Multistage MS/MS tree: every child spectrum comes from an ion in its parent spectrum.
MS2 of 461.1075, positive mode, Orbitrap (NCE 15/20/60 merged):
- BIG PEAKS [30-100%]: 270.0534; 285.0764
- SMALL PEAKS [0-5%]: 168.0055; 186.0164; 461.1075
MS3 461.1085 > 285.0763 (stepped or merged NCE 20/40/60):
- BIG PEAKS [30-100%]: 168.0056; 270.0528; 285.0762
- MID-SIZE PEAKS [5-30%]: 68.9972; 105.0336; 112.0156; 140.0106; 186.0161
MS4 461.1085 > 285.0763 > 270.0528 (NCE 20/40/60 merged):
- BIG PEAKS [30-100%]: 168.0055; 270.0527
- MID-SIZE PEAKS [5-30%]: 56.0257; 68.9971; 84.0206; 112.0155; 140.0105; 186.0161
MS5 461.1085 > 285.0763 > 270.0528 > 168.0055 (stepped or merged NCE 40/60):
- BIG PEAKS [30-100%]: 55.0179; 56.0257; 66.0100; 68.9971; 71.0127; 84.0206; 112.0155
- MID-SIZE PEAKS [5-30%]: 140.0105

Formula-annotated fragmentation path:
C22H21O11+ -(C6H8O6)-> C16H13O5+ -(CH3)-> C15H10O5+
Adduct: [M+H]+
Formula: C22H20O11
Class: Flavonoids / Flavonoid glycosides
Np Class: Shikimates and Phenylpropanoids > Flavonoids > Flavones
Smiles: c1(OC2OC(C(=O)O)C(O)C(O)C2O)cc2oc(-c3ccccc3)cc(=O)c2c(O)c1OC
Name: oroxylin A glucuronide
